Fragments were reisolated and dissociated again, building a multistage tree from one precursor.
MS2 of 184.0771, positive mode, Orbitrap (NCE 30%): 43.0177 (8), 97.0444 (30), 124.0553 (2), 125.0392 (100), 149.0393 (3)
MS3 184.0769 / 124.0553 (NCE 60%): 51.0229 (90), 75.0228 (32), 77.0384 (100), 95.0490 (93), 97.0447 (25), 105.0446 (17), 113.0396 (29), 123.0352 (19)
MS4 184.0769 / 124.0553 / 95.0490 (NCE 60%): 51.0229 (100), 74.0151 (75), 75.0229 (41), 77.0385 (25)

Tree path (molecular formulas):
C9H11FNO2+, minus C2H4O2 gives C7H7FN+
{"adduct": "[M+H]+", "formula": "C9H10FNO2", "name": "3-amino-3-(3-fluorophenyl)propanoic acid", "smiles": "NC(CC(=O)O)c1cccc(F)c1"}
